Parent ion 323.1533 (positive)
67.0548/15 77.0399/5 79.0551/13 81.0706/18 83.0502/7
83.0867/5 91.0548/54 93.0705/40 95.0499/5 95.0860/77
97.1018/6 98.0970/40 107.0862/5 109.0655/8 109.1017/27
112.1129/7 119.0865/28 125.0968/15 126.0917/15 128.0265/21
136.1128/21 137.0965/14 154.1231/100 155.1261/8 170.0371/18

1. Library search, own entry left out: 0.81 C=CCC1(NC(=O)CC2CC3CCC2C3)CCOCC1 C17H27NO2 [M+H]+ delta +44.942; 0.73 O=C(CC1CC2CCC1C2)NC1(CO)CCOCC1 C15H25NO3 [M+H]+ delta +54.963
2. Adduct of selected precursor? [M+H]+
3. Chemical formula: C17H23ClN2O2
4. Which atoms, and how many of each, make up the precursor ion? C17H24ClN2O2+
5. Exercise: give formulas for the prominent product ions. 154.1231 C9H16NO+, 95.0860 C7H11+, 91.0548 C7H7+
6. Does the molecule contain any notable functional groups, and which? amide; alcohol; tertiary amine; benzene ring; piperidine; aryl chloride
7. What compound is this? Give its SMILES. O=C(CCN1CCCCC1C1(O)CC1)Nc1ccccc1Cl
8. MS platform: Bruker timsTOF Pro 2
9. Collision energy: 40 eV
